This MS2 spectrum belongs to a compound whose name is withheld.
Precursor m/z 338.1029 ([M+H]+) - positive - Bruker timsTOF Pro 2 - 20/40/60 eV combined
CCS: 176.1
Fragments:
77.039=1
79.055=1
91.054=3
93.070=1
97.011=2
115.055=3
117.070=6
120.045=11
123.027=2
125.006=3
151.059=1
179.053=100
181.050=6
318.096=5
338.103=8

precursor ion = C17H18F2NO2S+
fragments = 318.096 C17H17FNO2S+, 120.045 C7H6NO+
neutral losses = FH (hydrogen fluoride) to 318.096
formula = C17H17F2NO2S
smiles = O=C(Nc1ccccc1OC(F)F)c1cc2c(s1)CCCCC2
